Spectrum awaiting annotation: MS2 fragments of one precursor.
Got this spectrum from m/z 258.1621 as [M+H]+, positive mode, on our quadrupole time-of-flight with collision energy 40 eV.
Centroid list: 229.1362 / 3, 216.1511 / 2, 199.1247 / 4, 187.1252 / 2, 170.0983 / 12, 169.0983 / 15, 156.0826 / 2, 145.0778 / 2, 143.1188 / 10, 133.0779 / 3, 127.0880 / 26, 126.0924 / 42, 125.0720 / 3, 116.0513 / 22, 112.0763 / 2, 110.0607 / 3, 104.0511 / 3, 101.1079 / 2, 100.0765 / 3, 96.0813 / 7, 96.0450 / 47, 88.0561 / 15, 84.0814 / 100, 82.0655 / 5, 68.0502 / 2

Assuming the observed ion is [M+H]+, M is 258.1621 - 1.0073 = 257.1548 Da.
10 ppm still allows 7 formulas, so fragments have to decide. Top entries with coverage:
C12H20FN3O2 +3.4 ppm, 100%
C12H23N3OS -5.3 ppm, 74%
C15H19N3O +7.8 ppm, 83%
m/z 169.0983: C8H13N2O2+ (C12H20FN3O2); unassigned (C15H19N3O).
Going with C12H20FN3O2 here - most fragments fit it, +3.4 ppm off, RDBE 4.
Consistent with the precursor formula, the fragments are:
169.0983 C8H13N2O2+, loss of C4H8FN
127.0880 C6H11N2O+, loss of C6H10FNO
126.0924 C7H12NO+, loss of C5H9FN2O
116.0513 C5H7FNO+, loss of C7H14N2O
84.0814 C5H10N+, loss of C7H11FN2O2; tetrahydropyridinium (piperidine type)
Final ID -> C1CC(NC(C)=O)CN(C(=O)C2(F)CCNC2)C1 | C12H20FN3O2
